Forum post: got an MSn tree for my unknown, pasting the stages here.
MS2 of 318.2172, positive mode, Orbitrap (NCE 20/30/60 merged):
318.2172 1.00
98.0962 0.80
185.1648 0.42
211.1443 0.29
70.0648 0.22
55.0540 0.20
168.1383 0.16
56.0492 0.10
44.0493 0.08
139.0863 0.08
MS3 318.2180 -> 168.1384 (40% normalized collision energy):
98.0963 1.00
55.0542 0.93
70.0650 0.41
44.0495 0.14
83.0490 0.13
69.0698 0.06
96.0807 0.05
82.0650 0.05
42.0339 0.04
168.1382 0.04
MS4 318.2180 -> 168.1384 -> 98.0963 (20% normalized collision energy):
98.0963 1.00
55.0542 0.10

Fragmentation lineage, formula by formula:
C18H28N3O2+ -(C8H10N2O)-> C10H18NO+ -(C4H6O)-> C6H12N+
{"adduct": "[M+H]+", "formula": "C18H27N3O2", "smiles": "Cc1cccc(NC(=O)NC2CCN(CC3CCOC3)CC2)c1"}
